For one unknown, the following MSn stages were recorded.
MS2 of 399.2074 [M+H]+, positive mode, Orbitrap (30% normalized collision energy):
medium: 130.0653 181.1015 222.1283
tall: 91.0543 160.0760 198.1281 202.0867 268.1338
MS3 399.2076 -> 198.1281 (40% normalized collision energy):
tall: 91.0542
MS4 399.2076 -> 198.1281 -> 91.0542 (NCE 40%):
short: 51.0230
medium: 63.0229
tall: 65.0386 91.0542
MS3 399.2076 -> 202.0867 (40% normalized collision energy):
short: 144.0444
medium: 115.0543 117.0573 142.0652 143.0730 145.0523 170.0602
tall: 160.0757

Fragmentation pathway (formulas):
C26H27N2O2+ -(C12H11NO2)-> C14H16N+ -(C7H9N)-> C7H7+
C26H27N2O2+ -(C14H15N)-> C12H12NO2+
- Empirical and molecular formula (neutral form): C26H26N2O2
- Compound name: TRPM8 antagonist 2
- Assigned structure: COC(=O)C(Cc1c[nH]c2ccccc12)N(Cc1ccccc1)Cc1ccccc1
